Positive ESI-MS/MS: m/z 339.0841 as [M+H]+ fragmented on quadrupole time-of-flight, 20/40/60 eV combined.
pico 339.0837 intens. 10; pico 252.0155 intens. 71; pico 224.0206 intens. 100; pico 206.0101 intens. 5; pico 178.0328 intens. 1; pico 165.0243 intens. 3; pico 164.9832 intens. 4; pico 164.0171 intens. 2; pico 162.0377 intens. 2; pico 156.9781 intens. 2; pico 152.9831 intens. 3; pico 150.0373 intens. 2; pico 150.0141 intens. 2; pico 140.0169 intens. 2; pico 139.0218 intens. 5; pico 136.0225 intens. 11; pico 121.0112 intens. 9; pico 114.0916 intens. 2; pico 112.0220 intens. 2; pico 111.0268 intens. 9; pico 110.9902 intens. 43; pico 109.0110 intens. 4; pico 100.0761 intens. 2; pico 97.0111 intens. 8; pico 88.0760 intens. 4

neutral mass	338.0759
formula	C15H18N2O3S2
fragments	252.0155 C11H10NO2S2+; 224.0206 C10H10NOS2+; 139.0218 C7H7OS+; 136.0225 C7H6NS+; 110.9902 C5H3OS+
rdbe	8
groups	amide; thioether; morpholine; thiophene
smiles	CC(SCc1cc(-c2cccs2)on1)C(=O)N1CCOCC1
name	1-(morpholin-4-yl)-2-({[5-(thiophen-2-yl)-1,2-oxazol-3-yl]methyl}sulfanyl)propan-1-one
